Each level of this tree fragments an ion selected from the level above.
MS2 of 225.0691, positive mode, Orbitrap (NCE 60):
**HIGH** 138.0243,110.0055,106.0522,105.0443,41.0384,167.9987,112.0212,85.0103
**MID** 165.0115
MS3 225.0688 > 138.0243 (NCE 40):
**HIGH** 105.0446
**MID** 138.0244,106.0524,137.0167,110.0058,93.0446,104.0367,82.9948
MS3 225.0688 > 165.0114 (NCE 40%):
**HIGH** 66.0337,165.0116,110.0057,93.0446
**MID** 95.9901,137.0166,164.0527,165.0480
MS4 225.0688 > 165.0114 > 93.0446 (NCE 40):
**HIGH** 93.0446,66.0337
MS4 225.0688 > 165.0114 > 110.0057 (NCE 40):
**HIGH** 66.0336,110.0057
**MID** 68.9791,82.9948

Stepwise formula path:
C10H13N2O2S+ -(C4H7O2)-> C6H6N2S+
C10H13N2O2S+ -(C3H8O)-> C7H5N2OS+ -(C2HNO)-> C5H4NS+
Adduct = [M+H]+
Formula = C10H12N2O2S
Name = 1-methyl-3-(propan-2-yl)-1H-thieno[2,3-c]pyrazole-5-carboxylic acid
Smiles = CC(C)c1nn(C)c2sc(C(=O)O)cc12
